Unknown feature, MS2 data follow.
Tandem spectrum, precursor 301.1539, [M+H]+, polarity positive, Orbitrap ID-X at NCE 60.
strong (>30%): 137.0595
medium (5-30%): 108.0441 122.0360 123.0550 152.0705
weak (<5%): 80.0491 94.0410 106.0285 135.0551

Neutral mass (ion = [M+H]+): 301.1539 - 1.0073 = 300.1466 Da.
5 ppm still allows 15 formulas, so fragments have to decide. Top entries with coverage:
C12H21ClN6O +0.3 ppm, 92%
C11H21N6O2P +0.9 ppm, 100%
C17H20N2O3 -2.6 ppm, 100%
C10H17FN8O2 +2.6 ppm, 100%
C10H20N8OS -4.8 ppm, 21%
Coverage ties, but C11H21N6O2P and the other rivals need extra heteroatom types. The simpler C17H20N2O3 is right (-2.6 ppm; RDBE 9).
Assigned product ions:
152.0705 C8H10NO2+, loss of C9H11NO
137.0595 C8H9O2+, loss of C9H12N2O
123.0550 C6H7N2O+, loss of C11H14O2
122.0360 C7H6O2+, loss of C10H15N2O
108.0441 C6H6NO+, loss of C11H15NO2
106.0285 C6H4NO+, loss of C11H17NO2
80.0491 C5H6N+, loss of C12H15NO3
Rough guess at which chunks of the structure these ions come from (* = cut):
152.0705 *NCc1ccc(O*)c(OC)c1
123.0550 *NC(=O)c1cccnc1
122.0360 *Oc1ccc(*)cc1OC
108.0441 *C(=O)c1cccnc1
Identified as CCCOc1ccc(CNC(=O)c2cccnc2)cc1OC (molecular formula C17H20N2O3).
